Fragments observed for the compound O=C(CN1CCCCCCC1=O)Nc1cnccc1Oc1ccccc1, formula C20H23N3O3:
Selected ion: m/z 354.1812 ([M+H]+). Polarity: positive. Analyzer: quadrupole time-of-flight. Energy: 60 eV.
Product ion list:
mz,intensity,formula
77.0396,5,C6H5+
79.0549,4,C6H7+
81.0709,11,C6H9+
82.0299,5,C4H4NO+
83.0867,10,C6H11+
84.0815,4,C5H10N+
93.0454,4,C5H5N2+
94.0537,6,C5H6N2+
95.0864,8,C7H11+
96.0816,35,C6H10N+
104.0504,8,
110.0479,8,C5H6N2O+
111.0557,10,C5H7N2O+
112.1129,100,C7H14N+
140.1082,32,C8H14NO+
187.0870,83,C11H11N2O+
